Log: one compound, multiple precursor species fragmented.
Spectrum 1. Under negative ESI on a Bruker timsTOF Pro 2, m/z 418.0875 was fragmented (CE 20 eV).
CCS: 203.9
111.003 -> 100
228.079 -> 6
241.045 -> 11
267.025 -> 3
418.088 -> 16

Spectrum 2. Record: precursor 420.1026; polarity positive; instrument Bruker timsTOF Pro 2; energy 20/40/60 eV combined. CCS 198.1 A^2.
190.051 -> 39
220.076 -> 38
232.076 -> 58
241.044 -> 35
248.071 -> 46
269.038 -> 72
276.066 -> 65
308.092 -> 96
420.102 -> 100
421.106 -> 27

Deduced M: 419.0948 from 418.0875 as [M-H]-, 419.0953 from 420.1026 as [M+H]+.
{"formula": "C22H17N3O4S", "fragments": "from the [M-H]- precursor, 267.025 C14H7N2O2S-; 241.045 C13H9N2OS-; 111.003 C4H3N2S-", "smiles": "COC(=O)c1cccc(NC(=O)c2oc3ccccc3c2CSc2ncccn2)c1", "name": "methyl 3-{3-[(pyrimidin-2-ylsulfanyl)methyl]-1-benzofuran-2-amido}benzoate"}
